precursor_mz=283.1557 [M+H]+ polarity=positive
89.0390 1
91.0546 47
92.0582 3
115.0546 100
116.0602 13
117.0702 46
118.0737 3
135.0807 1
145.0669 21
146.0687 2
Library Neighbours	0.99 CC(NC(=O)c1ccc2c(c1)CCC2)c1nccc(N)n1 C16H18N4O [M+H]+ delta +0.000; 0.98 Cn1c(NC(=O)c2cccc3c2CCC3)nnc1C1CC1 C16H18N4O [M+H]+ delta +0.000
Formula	C16H18N4O
Fragments	145.0669 C10H9O+, 117.0702 C9H9+, 115.0546 C9H7+, 91.0546 C7H7+
Smiles	Cc1nnc(NC(=O)c2ccc3c(c2)CCC3)n1C1CC1
Instrument	Bruker timsTOF Pro 2
Collision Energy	60 eV
Ccs	169.8
